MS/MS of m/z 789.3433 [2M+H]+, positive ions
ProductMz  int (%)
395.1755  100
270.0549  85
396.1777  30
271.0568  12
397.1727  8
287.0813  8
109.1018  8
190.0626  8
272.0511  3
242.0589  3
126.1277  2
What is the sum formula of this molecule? C18H26N4O4S. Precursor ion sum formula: C36H53N8O8S2+. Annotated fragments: 190.0626 C9H8N3O2+; 109.1018 C8H13+. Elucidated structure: CS(=O)(=O)N1CCc2c(ncn(CC(=O)NCCC3=CCCCC3)c2=O)C1. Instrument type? Bruker timsTOF Pro 2. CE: stepped 20/40/60 eV. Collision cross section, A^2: 274.5.
